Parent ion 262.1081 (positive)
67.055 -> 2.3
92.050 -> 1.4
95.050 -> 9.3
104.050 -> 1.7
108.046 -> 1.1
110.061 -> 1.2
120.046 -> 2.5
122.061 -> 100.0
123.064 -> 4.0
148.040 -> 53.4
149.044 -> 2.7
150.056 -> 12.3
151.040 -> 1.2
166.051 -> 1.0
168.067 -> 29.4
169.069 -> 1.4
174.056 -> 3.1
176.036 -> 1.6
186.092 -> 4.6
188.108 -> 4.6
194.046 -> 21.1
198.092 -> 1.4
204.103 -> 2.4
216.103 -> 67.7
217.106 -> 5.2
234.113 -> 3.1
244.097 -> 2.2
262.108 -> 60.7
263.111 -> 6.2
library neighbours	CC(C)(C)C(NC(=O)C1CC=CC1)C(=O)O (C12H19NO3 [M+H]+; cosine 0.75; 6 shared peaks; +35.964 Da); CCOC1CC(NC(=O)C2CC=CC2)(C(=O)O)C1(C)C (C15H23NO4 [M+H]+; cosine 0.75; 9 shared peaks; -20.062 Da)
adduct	[M+H]+
candidate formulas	C15H11N5 (-2.4 ppm), C14H15NO4 (+2.7 ppm), C14H16ClN3 (-9.4 ppm), C5H14F3N7S (+9.5 ppm); 18 CHNOPSFCl formulas within 10 ppm
formula	C14H15NO4
fragments	216.103 C13H14NO2+; 148.040 C8H6NO2+; 122.061 C7H8NO+
smiles	O=C(O)COc1cccc(NC(=O)C2CC=CC2)c1
name	2-[3-(cyclopent-3-ene-1-amido)phenoxy]acetic acid
instrument	Bruker timsTOF Pro 2
collision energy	20 eV
ccs	158.8
